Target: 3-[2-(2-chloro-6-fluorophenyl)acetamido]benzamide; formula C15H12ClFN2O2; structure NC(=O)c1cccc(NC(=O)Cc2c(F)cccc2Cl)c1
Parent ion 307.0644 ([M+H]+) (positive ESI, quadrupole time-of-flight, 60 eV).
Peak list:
moz = 143.006 | relInt = 100 | ion = C7H5ClF+
moz = 77.039 | relInt = 17 | ion = C6H5+
moz = 107.029 | relInt = 15 | ion = C7H4F+
moz = 94.065 | relInt = 15 | ion = C6H8N+
moz = 108.037 | relInt = 10 | ion = C7H5F+
moz = 198.072 | relInt = 6 | ion = C13H9FN+
moz = 116.990 | relInt = 4
moz = 83.029 | relInt = 3
moz = 92.049 | relInt = 3 | ion = C6H6N+
Collision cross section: 173.4
